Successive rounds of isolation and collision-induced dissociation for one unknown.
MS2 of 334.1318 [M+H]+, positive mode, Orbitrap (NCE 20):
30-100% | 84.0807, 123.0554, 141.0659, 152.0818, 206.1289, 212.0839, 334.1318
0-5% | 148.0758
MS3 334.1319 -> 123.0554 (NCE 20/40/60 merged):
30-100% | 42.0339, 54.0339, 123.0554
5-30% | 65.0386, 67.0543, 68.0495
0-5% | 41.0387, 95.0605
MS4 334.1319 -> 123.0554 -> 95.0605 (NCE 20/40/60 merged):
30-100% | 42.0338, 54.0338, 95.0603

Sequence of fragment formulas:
C17H21ClN3O2+ -(C11H14ClNO)-> C6H7N2O+ -(CO)-> C5H7N2+
1. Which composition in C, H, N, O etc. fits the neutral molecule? C17H20ClN3O2
2. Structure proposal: Cc1[nH]nc(C(=O)N2CCC(Oc3ccccc3Cl)CC2)c1C
